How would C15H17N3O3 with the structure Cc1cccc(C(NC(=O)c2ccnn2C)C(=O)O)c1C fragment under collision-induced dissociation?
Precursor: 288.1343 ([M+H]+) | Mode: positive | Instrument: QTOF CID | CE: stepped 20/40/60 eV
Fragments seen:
mz = [288.135,244.145,242.130,163.076,160.076,135.081,133.065,132.081,126.067,119.086,115.055,109.040,107.086,105.071,91.055,83.061];
intensity = [100,3,59,6,19,2,6,2,12,2,3,15,4,6,5,11];
ann = ["C15H18N3O3+","C14H18N3O+","C14H16N3O+","C10H11O2+","C10H10NO+","C9H11O+","C9H9O+","C9H10N+","C5H8N3O+","C9H11+","C9H7+","C5H5N2O+","C8H11+","C8H9+","C7H7+","C4H7N2+"]
